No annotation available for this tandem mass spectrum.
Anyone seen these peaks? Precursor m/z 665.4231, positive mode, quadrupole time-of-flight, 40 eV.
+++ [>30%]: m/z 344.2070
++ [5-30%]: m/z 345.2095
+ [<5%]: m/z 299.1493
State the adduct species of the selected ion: [2M+Na]+. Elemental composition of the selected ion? C32H54N10NaO4+. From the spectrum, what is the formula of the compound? C16H27N5O2. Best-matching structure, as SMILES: c1(C)c(C(=O)N2CCCC(NC(=O)N(C)C)C2)cnn1C(C)C. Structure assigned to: 3,3-dimethyl-1-{1-[5-methyl-1-(propan-2-yl)-1H-pyrazole-4-carbonyl]piperidin-3-yl}urea.
